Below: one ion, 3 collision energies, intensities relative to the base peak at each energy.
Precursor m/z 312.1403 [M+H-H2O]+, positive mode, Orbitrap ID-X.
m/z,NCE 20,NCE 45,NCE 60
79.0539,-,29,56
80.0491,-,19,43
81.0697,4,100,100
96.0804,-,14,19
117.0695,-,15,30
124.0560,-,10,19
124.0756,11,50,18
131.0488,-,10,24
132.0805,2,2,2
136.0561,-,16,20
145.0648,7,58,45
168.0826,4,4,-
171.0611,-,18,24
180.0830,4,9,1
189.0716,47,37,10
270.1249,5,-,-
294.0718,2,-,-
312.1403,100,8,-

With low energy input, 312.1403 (C17H19BNO4+) is the prominent product ion; with high energy input, 81.0697 (C6H9+) is.
- For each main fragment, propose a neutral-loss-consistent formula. 189.0716 C10H10BO3+; 171.0611 C10H8BO2+; 145.0648 C10H9O+; 136.0561 C6H7BNO2+; 131.0488 C9H7O+; 124.0756 C7H10NO+; 124.0560 C5H7BNO2+; 117.0695 C9H9+
- MolecularFormula: C17H20BNO5
- Elucidated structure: O=C(NC(Cc1coc2ccccc12)B(O)O)C1CC2CCC1O2
